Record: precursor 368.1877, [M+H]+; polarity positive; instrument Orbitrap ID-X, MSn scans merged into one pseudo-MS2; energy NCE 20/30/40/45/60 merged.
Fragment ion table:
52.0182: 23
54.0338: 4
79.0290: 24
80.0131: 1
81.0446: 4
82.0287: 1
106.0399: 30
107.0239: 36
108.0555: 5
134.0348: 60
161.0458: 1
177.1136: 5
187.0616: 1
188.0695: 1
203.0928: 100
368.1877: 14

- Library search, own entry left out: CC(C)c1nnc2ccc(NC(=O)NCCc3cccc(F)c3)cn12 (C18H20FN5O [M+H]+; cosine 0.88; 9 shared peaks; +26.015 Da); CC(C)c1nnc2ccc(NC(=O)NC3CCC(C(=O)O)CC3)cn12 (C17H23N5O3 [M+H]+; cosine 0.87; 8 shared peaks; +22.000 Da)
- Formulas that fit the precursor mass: C12H23F6N5O (-0.7 ppm), C20H22FN5O (-1.1 ppm), C17H31F2NOS2 (-3.0 ppm), C16H31Cl2N3O2 (+3.0 ppm), C17H28F3NO2S (+3.1 ppm); 23 CHNOPSFCl formulas within 5 ppm
- Anyone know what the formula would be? C20H22FN5O
- Fragment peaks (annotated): 203.0928 C10H11N4O+; 177.1136 C9H13N4+; 81.0446 C4H5N2+; 79.0290 C4H3N2+; 54.0338 C3H4N+; 52.0182 C3H2N+
- rdbe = 12
- Structure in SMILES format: CC(C)c1nnc2ccc(NC(=O)NC3CC(c4cccc(F)c4)C3)cn12
